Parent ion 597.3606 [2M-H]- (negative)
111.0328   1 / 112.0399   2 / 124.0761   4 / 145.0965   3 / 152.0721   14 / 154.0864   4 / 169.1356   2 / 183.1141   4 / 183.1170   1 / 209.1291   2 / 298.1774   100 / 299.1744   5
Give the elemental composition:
C14H25N3O4
Q: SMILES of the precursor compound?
CC(C)N1CC(C(=O)N(CCN(C)C)CC(=O)O)CC1=O
What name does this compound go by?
2-{N-[2-(dimethylamino)ethyl]-1-[5-oxo-1-(propan-2-yl)pyrrolidin-3-yl]formamido}acetic acid
Which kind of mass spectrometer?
Bruker timsTOF Pro 2
Which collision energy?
20/40/60 eV combined
CCS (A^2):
248.2
